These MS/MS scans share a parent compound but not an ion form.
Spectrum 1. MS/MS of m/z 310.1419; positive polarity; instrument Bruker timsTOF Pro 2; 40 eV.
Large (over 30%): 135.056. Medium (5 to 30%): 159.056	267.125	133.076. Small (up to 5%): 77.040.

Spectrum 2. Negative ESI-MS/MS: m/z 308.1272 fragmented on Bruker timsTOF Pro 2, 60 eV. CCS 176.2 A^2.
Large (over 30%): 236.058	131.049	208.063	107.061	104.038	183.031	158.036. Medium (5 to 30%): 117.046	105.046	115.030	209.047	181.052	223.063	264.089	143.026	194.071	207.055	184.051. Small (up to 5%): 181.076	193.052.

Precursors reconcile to 309.1346 from 310.1419 as [M+H]+, 309.1345 from 308.1272 as [M-H]-.
1. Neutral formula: C15H15N7O
2. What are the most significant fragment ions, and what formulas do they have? from the [M+H]+ precursor, 135.056 C7H7N2O+, 77.040 C6H5+
3. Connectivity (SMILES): Cn1nnnc1-c1cccc(NC(=O)c2n[nH]c3c2CCC3)c1
